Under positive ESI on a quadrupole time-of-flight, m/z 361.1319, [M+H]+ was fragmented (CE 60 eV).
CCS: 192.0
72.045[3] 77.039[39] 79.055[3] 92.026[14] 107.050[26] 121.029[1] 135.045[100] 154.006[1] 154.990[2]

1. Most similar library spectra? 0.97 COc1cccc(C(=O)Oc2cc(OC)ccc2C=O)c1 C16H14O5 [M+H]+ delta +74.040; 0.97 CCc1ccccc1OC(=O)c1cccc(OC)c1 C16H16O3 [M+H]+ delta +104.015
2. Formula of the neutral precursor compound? C19H21ClN2O3
3. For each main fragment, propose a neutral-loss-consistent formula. 135.045 C8H7O2+; 107.050 C7H7O+; 77.039 C6H5+
4. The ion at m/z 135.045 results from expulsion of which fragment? C11H15ClN2O
5. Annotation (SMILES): CCN(CC)C(=O)c1ccc(NC(=O)c2ccc(OC)cc2)cc1Cl
